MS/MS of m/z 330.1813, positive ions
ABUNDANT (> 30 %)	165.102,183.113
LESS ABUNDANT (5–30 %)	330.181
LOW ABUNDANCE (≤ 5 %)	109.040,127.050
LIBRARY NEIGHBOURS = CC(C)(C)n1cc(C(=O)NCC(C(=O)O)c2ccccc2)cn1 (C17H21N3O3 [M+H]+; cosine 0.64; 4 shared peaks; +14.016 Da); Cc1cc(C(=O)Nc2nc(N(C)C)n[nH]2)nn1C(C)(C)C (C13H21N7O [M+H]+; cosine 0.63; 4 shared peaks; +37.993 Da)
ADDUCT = [M+H]+
NEUTRAL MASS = 329.1739
CANDIDATE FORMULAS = C18H23N3O3 (+0.2 ppm), C11H29ClN5O2P (-2.2 ppm), C15H30ClF2NS (-4.7 ppm), C11H20FN9O2 (+4.9 ppm); 18 CHNOPSFCl formulas within 5 ppm
FORMULA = C18H23N3O3
FRAGMENTS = 165.102 C9H13N2O+; 109.040 C5H5N2O+
GROUPS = amide, methoxy, benzene ring, pyrazole
SMILES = CCC(C)n1nc(C(=O)N2CCOc3ccc(OC)cc32)cc1C
NAME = 4-[1-(butan-2-yl)-5-methyl-1H-pyrazole-3-carbonyl]-6-methoxy-3,4-dihydro-2H-1,4-benzoxazine
INSTRUMENT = Orbitrap ID-X
COLLISION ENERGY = NCE 20
